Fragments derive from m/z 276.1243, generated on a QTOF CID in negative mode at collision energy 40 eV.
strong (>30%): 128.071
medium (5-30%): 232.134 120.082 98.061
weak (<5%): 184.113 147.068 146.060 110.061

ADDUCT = [M-H]-
CANDIDATE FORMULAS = C15H19NO4 (+0.6 ppm), C12H20FNO5 (-3.5 ppm), C8H16F5N5 (-3.6 ppm), C16H15N5 (-4.2 ppm); 15 CHNOPSFCl formulas within 10 ppm
FORMULA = C15H19NO4
PRECURSOR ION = C15H18NO4-
SMILES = Cc1cc(C)c(C(=O)O)cc1NC(=O)C1CCOCC1
